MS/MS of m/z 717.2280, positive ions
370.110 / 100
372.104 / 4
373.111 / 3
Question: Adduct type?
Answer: [2M+Na]+
Question: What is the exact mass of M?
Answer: 347.1191
Question: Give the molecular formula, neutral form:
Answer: C18H21NO4S
Question: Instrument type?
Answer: Bruker timsTOF Pro 2
Question: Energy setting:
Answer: 40 eV
Question: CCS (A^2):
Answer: 240.0
